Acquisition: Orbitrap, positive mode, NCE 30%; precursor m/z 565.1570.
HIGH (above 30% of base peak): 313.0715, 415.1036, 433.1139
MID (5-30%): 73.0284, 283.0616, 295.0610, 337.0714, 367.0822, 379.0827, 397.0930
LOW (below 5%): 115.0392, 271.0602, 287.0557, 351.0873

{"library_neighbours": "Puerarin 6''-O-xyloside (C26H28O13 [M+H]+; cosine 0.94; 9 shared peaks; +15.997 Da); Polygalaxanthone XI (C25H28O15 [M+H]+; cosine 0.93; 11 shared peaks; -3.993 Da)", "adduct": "[M+H]+", "neutral_mass": "564.1479", "candidate_formulas": "C21H25N8O9P (+2.7 ppm), C26H28O14 (+3.2 ppm), C18H29N8O9PS (-3.3 ppm), C16H32Cl2FN10O3PS (+3.4 ppm); 371 CHNOPSFCl formulas within 5 ppm", "formula": "C26H28O14", "fragments": "433.1139 C21H21O10+, 415.1036 C21H19O9+, 397.0930 C21H17O8+, 367.0822 C20H15O7+, 313.0715 C17H13O6+", "smiles": "O=c1c(-c2ccc(O)cc2)coc2c(C3OC(CO)C(O)C(OC4OCC(O)C(O)C4O)C3O)c(O)cc(O)c12"}
